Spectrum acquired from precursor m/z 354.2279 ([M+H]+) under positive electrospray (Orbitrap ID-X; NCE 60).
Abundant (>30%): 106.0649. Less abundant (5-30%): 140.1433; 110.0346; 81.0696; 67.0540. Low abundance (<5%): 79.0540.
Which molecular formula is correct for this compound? C20H27N5O. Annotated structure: CC1CCN(C(=O)Nc2ccn(CCc3ccncc3)n2)CC12CCC2.
